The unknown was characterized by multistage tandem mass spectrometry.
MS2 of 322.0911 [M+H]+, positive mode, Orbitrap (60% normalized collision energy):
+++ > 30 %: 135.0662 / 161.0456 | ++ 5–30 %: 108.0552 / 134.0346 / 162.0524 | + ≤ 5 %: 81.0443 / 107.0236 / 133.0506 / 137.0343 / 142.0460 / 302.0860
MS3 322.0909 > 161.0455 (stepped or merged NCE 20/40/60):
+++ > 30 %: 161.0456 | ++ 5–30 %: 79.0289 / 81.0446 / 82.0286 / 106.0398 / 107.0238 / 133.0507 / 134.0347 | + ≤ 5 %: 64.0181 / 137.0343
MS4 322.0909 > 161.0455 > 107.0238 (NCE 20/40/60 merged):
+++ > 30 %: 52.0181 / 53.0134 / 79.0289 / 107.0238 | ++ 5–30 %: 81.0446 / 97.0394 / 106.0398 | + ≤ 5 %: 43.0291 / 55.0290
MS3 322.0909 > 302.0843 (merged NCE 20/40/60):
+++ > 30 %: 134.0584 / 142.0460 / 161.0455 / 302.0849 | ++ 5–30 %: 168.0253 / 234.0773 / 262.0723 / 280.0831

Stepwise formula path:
C14H11F3N5O+ -(C7H6F3N)-> C7H5N4O+ -(C2H2N2)-> C5H3N2O+
C14H11F3N5O+ -(FH)-> C14H10F2N5O+
- Which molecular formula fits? C14H10F3N5O
- Proposed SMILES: O=C(Nc1cccc(C(F)(F)F)c1)Nc1cccn2ncnc12
- Proposed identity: 3-{[1,2,4]TRIAZOLO[1,5-A]PYRIDIN-8-YL}-1-[3-(TRIFLUOROMETHYL)PHENYL]UREA
